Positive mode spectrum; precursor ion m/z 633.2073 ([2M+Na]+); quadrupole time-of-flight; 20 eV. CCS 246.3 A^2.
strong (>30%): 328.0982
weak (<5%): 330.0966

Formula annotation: C16H19NO3S
Molecular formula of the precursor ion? C32H38N2NaO6S2+
